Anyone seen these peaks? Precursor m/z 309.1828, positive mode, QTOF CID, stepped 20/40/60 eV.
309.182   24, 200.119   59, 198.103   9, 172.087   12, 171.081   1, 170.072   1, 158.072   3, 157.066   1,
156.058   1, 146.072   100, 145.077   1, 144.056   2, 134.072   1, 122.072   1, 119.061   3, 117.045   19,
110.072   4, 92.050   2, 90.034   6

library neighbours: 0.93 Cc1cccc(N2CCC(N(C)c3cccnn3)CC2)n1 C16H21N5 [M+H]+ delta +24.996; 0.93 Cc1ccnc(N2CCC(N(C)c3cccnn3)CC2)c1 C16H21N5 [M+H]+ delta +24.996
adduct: [M+H]+
neutral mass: 308.1749
formula: C17H20N6
precursor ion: C17H21N6+
fragments: 200.119 C12H14N3+; 198.103 C12H12N3+; 172.087 C10H10N3+; 146.072 C8H8N3+; 119.061 C7H7N2+; 117.045 C7H5N2+; 110.072 C5H8N3+; 90.034 C6H4N+
rdbe: 11
smiles: Cc1ccc(N2CCC(N(C)c3cccnn3)CC2)nc1C#N
